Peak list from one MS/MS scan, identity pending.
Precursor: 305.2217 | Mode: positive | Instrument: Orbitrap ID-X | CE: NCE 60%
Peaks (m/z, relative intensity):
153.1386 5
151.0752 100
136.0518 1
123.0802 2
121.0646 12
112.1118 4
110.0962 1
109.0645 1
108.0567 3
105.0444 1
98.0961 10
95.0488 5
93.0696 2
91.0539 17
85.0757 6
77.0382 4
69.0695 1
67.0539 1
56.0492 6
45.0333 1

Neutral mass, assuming [M+H]+: 305.2217 - 1.0073 = 304.2144 Da.
Got 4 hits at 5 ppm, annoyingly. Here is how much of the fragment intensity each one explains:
C13H29ClN6 +0.7 ppm, 19%
C18H28N2O2 -2.2 ppm, 100%
C11H25FN8O +2.9 ppm, 27%
C11H28N8S -4.4 ppm, 75%
For C18H28N2O2, m/z 121.0646 corresponds to C8H9O+; C11H28N8S offers no such fragment.
Record: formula C18H28N2O2; mass accuracy -2.2 ppm; RDBE 6; chosen by fragment support.
My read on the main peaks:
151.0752 C9H11O2+, loss of C9H18N2
121.0646 C8H9O+, loss of C10H20N2O
98.0961 C6H12N+, loss of C12H17NO2
95.0488 C6H7O+, loss of C12H22N2O
91.0539 C7H7+, loss of C11H22N2O2; benzyl/tropylium
85.0757 C4H9N2+, loss of C14H20O2
56.0492 C3H6N+, loss of C15H23NO2
The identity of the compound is C1CCCC1N1CCN(Cc2cc(OC)cc(OC)c2)CC1, formula C18H28N2O2.
